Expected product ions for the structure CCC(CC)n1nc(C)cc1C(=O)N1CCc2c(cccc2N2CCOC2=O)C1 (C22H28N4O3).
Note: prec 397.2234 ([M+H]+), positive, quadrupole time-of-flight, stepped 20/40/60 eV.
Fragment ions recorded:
[109.041] 98 | [158.097] 7 | [190.087] 6 | [202.087] 17 | [217.098] 6 | [219.113] 60 | [327.146] 100 | [397.224] 21
CCS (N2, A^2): 193.8
